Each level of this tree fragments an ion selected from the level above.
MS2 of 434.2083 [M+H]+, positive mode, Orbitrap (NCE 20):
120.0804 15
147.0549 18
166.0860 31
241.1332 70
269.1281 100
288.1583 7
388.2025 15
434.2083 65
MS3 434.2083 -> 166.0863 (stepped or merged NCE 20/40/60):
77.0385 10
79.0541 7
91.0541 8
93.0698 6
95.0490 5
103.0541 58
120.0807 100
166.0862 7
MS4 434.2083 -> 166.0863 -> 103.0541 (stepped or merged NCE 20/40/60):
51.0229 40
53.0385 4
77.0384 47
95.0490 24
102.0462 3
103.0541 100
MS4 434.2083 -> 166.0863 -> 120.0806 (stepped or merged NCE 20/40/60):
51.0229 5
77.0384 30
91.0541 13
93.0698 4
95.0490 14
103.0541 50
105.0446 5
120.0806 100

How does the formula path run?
C25H28N3O4+ -(C16H16N2O2)-> C9H12NO2+ -(CH5NO2)-> C8H7+
C25H28N3O4+ -(C16H16N2O2)-> C9H12NO2+ -(CH2O2)-> C8H10N+
Formula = C25H27N3O4
Smiles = O=C(NC(Cc1ccccc1)C(=O)O)C1CCC(Cn2cnc3ccccc3c2=O)CC1
